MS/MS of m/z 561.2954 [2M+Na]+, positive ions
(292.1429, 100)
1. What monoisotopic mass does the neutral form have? 269.1528
2. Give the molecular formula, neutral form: C16H19N3O
3. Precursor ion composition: C32H38N6NaO2+
4. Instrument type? Bruker timsTOF Pro 2
5. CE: 40 eV
6. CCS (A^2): 227.3
